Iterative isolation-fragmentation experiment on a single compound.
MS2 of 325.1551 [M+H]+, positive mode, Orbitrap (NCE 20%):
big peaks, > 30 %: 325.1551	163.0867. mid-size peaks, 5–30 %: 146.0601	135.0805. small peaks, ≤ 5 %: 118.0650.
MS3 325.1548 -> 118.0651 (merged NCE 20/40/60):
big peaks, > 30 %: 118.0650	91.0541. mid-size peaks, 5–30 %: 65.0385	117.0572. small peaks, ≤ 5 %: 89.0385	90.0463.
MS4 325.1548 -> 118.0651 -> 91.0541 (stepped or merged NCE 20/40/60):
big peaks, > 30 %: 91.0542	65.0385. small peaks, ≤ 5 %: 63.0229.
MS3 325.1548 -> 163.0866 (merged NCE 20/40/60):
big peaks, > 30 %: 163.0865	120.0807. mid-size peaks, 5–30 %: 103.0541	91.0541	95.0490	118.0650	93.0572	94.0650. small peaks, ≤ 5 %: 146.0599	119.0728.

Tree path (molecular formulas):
C19H21N2O3+ -(C11H13NO3)-> C8H8N+ -(CHN)-> C7H7+
C19H21N2O3+ -(C10H10O2)-> C9H11N2O+
- Molecular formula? C19H20N2O3
- Structural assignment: COc1cc(CC(=O)Nc2cccc3c2CCNC3=O)ccc1C
